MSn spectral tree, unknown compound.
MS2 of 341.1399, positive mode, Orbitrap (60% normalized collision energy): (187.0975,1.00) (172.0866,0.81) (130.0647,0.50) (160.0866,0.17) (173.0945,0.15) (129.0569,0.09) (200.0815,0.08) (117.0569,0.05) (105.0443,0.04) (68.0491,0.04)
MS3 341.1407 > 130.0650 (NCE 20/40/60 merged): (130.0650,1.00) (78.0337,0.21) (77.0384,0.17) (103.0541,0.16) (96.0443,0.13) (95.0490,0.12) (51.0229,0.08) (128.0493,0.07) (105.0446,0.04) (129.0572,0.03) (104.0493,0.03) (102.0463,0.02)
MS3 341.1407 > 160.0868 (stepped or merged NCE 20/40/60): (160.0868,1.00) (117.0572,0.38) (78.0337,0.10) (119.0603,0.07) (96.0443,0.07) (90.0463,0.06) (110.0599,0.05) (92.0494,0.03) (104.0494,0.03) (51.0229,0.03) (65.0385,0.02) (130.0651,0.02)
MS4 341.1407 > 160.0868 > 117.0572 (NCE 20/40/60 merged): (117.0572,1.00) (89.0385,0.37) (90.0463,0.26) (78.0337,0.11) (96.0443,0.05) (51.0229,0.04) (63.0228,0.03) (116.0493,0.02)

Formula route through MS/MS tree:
C18H18FN4O2+ -(C9H10FN3O2)-> C9H8N+
C18H18FN4O2+ -(C9H8FNO2)-> C9H10N3+ -(CH3N2)-> C8H7N+
ADDUCT	[M+H]+
FORMULA	C18H17FN4O2
SMILES	Cn1nc(-c2ccccn2)cc1CNC(=O)COc1ccccc1F
